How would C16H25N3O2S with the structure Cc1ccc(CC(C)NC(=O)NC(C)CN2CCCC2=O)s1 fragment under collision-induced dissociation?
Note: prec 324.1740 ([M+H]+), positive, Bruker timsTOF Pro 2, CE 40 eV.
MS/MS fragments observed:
(69.034 4%) (C4H5O+)
(98.097 5%) (C6H12N+)
(111.026 6%) (C6H7S+)
(126.092 100%) (C7H12NO+)
(139.058 19%) (C8H11S+)
(143.118 6%) (C7H15N2O+)
(169.098 7%) (C8H13N2O2+)
